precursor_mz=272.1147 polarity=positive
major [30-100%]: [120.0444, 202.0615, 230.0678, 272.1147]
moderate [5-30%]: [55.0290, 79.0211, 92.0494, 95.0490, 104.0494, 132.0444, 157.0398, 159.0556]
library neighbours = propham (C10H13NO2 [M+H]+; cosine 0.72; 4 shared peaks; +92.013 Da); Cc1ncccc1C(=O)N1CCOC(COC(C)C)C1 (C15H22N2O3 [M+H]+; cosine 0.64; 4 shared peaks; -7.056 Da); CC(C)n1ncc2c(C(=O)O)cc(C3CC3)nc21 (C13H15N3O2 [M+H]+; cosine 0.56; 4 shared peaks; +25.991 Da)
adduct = [M+H]+
candidate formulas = C10H22FNO2S2 (-0.6 ppm), C8H16F3N5S (-1.6 ppm), C13H13N5O2 (+1.8 ppm), C8H14ClN9 (+5.0 ppm); 11 CHNOPSFCl formulas within 5 ppm
formula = C13H13N5O2
fragments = 230.0678 C10H8N5O2+; 95.0490 C6H7O+
neutral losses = C3H6 (propene) to 230.0678
class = Organoheterocyclic compounds / Triazolopyrimidines
smiles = CCCOc1ccccc1-c1nc2[nH][nH]nc-2c(=O)n1
name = Zaprinast
instrument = Orbitrap ID-X
collision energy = NCE 20/30/60 merged
